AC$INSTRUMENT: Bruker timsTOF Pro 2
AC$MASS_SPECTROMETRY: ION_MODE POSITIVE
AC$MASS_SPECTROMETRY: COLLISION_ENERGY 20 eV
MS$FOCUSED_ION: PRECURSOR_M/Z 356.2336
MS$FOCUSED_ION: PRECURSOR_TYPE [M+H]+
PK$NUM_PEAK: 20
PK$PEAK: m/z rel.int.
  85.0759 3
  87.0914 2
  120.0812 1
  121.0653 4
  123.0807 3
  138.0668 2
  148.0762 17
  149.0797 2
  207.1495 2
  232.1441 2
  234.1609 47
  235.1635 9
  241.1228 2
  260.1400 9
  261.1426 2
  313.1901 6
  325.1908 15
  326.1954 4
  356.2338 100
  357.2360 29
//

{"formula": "C21H29N3O2", "smiles": "CNC(=O)c1ccc(CN2CCN(C(=O)CC3CCC4CC34)CC2)cc1"}
